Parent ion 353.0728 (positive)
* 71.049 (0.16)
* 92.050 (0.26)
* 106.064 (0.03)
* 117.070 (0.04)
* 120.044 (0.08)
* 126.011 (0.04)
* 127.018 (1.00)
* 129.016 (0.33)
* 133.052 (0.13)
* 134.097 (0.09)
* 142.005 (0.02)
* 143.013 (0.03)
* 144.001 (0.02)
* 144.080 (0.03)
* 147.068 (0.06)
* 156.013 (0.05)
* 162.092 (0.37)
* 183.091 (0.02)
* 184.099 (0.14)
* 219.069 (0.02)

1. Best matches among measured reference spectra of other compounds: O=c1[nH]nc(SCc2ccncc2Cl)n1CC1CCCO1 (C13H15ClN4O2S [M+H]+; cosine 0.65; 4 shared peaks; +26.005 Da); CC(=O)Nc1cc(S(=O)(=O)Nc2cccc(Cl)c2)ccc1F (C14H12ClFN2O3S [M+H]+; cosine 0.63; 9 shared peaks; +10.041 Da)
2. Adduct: [M+H]+
3. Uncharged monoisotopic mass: 352.0648
4. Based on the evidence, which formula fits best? C16H17ClN2O3S
5. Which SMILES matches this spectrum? CCCC(=O)Nc1cccc(S(=O)(=O)Nc2cccc(Cl)c2)c1
6. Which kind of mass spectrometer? Bruker timsTOF Pro 2
7. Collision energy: 40 eV
8. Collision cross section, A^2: 178.9
